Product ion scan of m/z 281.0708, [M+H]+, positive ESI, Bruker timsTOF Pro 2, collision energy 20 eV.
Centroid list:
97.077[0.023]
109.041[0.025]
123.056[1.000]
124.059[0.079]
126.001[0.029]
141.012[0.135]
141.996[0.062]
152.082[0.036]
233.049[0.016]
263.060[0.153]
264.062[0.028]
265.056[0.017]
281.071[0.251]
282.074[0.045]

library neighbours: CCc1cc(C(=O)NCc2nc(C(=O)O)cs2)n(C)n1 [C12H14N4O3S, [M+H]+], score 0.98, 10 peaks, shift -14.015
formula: C11H12N4O3S
precursor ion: C11H13N4O3S+
neutral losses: H2O (water) to 263.060
smiles: Cc1cc(C(=O)NCc2nc(C(=O)O)cs2)n(C)n1
name: 2-{[(1,3-dimethyl-1H-pyrazol-5-yl)formamido]methyl}-1,3-thiazole-4-carboxylic acid
